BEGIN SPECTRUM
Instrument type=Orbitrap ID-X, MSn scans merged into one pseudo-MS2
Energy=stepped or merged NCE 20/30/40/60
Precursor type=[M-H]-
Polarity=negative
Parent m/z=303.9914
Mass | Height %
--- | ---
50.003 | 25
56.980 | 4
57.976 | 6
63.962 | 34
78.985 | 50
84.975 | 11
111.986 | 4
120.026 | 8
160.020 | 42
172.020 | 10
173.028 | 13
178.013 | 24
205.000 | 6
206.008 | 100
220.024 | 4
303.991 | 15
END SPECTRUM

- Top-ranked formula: C11H9F2NO3S2
- Annotated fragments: 206.008 C10H5FNOS-, 205.000 C10H4FNOS-, 178.013 C9H5FNS-, 111.986 C4H2NOS-, 78.985 CH3O2S-, 63.962 O2S-
- Anyone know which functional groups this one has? sulfonamide, benzene ring, thiophene, aryl fluoride
- Structure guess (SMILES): CS(=O)(=O)Nc1sccc1Oc1ccc(F)cc1F
